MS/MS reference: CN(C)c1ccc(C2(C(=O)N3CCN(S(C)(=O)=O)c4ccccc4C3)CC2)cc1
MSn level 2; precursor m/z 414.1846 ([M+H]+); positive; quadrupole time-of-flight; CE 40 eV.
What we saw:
strong (>30%): 160.1125 [C11H14N+]
medium (5-30%): 132.0810 [C9H10N+] 144.0813 [C10H10N+] 145.0888 [C10H11N+] 162.1283 [C11H16N+]
weak (<5%): 118.0661 [C8H8N+] 130.0655 [C9H8N+] 131.0730 [C9H9N+] 158.0971 [C11H12N+] 159.1049 [C11H13N+] 217.1345 [C13H17N2O+]
